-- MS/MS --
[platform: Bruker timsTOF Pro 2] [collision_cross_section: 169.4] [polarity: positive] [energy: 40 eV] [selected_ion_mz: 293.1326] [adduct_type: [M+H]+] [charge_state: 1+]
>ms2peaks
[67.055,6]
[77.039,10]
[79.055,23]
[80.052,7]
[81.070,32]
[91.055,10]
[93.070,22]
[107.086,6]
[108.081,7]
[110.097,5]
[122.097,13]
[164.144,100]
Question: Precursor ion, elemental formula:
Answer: C15H21N2O2S+
Question: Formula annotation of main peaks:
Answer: 164.144 C11H18N+, 81.070 C6H9+, 79.055 C6H7+
Question: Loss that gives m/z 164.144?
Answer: C4H3NO2S
Question: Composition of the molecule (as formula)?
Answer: C15H20N2O2S
Question: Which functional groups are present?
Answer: carboxylic acid; tertiary amine; pyrrolidine; thiazole
Question: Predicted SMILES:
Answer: C1(C2CC2)CC(C2CC2)N(Cc2nc(C(=O)O)cs2)C1
Question: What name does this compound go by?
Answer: rac-2-{[(2R,4S)-2,4-dicyclopropylpyrrolidin-1-yl]methyl}-1,3-thiazole-4-carboxylic acid
